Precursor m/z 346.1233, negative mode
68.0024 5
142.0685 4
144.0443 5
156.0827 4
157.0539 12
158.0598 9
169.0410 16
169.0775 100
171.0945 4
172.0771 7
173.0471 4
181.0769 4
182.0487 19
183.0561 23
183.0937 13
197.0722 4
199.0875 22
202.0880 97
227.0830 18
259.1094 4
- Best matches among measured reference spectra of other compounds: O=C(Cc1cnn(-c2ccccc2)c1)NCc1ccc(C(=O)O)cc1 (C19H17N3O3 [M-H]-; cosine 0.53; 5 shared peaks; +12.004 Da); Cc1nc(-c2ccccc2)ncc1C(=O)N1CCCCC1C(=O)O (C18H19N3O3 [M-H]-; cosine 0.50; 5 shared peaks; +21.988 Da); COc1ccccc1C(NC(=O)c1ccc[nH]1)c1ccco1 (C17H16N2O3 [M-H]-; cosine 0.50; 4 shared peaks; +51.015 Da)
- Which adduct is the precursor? [M-H]-
- what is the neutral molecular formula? C17H21N3O3S
- Formula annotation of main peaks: 202.0880 C12H12NO2-, 173.0471 C10H7NO2-, 172.0771 C11H10NO-, 157.0539 C10H7NO-, 156.0827 C11H10N-
- Structure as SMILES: CCc1nnc(NC(=O)C2(c3ccccc3OC)CCOCC2)s1
- Which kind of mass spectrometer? Bruker timsTOF Pro 2
- Which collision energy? 60 eV
- Collision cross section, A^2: 183.9
